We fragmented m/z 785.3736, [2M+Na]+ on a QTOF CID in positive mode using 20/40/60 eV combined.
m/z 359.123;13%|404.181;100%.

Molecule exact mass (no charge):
381.1913
Chemical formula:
C19H23N7O2
Which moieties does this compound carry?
amide, urea, benzene ring, pyrazole
SMILES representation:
CN(C)C(=O)Nc1cccc(CNC(=O)c2cn(C)nc2-c2cnn(C)c2)c1
Molecule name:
N-({3-[(dimethylcarbamoyl)amino]phenyl}methyl)-1,1'-dimethyl-1H,1'H-[3,4'-bipyrazole]-4-carboxamide
